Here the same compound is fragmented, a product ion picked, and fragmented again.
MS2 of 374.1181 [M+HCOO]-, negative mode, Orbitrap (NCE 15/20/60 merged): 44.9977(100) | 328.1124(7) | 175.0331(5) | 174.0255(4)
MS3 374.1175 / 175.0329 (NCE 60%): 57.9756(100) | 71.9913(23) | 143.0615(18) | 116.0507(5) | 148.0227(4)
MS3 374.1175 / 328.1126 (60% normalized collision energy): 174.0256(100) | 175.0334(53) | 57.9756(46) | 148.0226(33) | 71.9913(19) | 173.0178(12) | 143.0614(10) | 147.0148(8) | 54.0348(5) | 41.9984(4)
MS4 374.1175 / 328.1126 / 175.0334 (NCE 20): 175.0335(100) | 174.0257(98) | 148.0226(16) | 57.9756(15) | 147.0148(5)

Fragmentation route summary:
C18H20N3O4S-, minus CH2O2 gives C17H18N3O2S-
Based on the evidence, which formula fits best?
C17H19N3O2S
Which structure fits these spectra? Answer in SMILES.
s1cc(CCC(=O)NCCOC)n2cc(-c3ccccc3)nc12
